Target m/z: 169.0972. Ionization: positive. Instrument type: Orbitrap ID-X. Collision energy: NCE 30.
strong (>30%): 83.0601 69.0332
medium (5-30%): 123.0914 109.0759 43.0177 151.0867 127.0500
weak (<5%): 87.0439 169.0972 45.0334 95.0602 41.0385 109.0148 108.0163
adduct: [M+H]+
formula: C8H12N2O2
precursor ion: C8H13N2O2+
neutral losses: CH2O2 (formic acid (or H2O + CO)) to 123.0914
smiles: Cc1ccn(CC(C)C(=O)O)n1
name: 2-Methyl-3-(3-methyl-pyrazol-1-yl)-propionic acid
